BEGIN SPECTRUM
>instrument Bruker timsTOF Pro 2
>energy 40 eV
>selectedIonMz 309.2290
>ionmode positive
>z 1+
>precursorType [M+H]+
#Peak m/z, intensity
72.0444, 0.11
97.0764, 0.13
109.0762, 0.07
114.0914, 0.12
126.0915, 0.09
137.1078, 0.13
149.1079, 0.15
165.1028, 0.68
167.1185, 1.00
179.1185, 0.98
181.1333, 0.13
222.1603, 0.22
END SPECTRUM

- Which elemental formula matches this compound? C16H28N4O2
- List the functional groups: amide, secondary amine, imidazole
- What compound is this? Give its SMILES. C(C(=O)N(C)C)C(C)NCC1CCOC1c1nccn1CC
